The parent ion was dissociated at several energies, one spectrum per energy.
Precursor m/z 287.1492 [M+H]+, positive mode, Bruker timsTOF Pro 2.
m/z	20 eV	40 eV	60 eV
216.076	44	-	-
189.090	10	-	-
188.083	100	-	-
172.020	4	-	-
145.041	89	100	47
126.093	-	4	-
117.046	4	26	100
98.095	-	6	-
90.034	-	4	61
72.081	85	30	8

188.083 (C10H10N3O+) rules the low-energy spectrum, and 117.046 (C7H5N2+) rules the high-energy one.
1. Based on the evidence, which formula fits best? C15H18N4O2
2. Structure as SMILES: CC(NC(=O)c1ccc2cn[nH]c2c1)C(=O)N1CCCC1
